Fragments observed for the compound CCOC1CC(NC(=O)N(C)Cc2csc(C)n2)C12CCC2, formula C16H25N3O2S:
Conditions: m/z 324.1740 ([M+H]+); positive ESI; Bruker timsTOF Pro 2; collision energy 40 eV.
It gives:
>30%: 112.022 [C5H6NS+] | 5-30%: 70.996; 143.064 [C6H11N2S+]
Collision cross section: 182.3
